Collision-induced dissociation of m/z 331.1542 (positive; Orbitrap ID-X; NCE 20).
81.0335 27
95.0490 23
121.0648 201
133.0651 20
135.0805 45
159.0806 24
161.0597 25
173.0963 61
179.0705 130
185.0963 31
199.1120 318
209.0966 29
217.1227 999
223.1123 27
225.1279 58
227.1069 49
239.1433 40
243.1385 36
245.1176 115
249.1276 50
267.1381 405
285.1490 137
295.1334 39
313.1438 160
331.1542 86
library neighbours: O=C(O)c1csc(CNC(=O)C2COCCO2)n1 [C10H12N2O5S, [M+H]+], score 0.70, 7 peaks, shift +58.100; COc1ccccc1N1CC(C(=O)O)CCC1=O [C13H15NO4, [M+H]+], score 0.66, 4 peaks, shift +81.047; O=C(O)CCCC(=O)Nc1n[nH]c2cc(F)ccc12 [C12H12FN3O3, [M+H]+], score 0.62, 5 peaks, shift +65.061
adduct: [M+H]+
formula: C19H22O5
class: Prenol lipids / Terpene lactones
np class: Terpenoids; Diterpenoids
smiles: CC1=CC(=O)CC2C1(O)CCC(C)C21CC(c2ccoc2)OC1=O
name: 5'-(furan-3-yl)-4a-hydroxy-4,7-dimethylspiro[5,6,7,8a-tetrahydro-1H-naphthalene-8,3'-oxolane]-2,2'-dione
